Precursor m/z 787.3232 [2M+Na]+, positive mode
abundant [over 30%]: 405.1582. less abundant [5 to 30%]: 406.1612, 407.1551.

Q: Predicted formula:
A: C17H26N4O4S
Q: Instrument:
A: Bruker timsTOF Pro 2
Q: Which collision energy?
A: 60 eV
Q: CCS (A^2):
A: 252.8
